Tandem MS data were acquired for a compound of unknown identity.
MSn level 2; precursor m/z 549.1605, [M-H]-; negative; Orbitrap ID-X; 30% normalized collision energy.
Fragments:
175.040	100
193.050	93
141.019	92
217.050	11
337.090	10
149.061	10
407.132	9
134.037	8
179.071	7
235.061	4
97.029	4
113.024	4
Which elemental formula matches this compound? C26H30O13
Suggested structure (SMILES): C=CC1C(OC2OC(CO)C(O)C(OC(=O)C=Cc3ccc(O)c(OC)c3)C2O)OC=C2C(=O)OCCC21O
